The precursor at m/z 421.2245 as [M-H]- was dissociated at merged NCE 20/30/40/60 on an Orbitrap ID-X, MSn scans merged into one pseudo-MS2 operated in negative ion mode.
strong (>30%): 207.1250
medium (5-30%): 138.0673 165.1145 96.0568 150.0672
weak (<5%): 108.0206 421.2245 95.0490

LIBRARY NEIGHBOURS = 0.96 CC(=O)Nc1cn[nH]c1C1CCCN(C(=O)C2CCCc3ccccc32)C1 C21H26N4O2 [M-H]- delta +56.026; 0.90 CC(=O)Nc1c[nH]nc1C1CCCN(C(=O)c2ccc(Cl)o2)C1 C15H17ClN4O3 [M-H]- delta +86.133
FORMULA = C24H30N4O3
FRAGMENTS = 207.1250 C10H15N4O-; 165.1145 C8H13N4-; 138.0673 C6H8N3O-
SMILES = c12cc(C)c(C(C)C)cc1c(CC(=O)N1CCCC(c3[nH]ncc3NC(C)=O)C1)co2
